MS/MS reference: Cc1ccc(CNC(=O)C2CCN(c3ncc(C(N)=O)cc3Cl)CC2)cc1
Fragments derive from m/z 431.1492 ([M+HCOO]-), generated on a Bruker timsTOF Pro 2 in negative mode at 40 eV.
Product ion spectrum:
# faint [below 5%]
195.0693 [C10H12ClN2-], 267.0745
# moderate [5-30%]
125.0953, 127.0086 [C5H4ClN2-], 134.0343 [C6H4N3O-], 187.0980, 238.0731 [C11H13ClN3O-], 385.1396
# intense [above 30% of base peak]
170.0135 [C6H5ClN3O-]
Ion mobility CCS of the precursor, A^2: 202.4
